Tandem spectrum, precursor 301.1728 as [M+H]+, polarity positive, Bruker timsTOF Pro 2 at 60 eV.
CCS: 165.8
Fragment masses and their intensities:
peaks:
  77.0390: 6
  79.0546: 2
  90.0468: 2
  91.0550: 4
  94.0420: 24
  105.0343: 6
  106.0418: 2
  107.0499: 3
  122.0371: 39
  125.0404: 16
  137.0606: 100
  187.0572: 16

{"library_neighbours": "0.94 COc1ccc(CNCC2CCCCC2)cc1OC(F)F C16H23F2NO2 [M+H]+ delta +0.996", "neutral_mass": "300.1649", "candidate_formulas": "C17H26ClFO (-0.3 ppm), C10H20N8O3 (-1.0 ppm), C15H22F2N2O2 (+2.0 ppm), C10H23ClF2N6 (+4.8 ppm), C9H25ClN6O3 (-7.1 ppm); 22 CHNOPSFCl formulas within 10 ppm", "formula": "C15H22F2N2O2", "fragments": "187.0572 C9H9F2O2+, 137.0606 C8H9O2+, 122.0371 C7H6O2+", "smiles": "CNCC1CCCN1Cc1ccc(OC)c(OC(F)F)c1"}
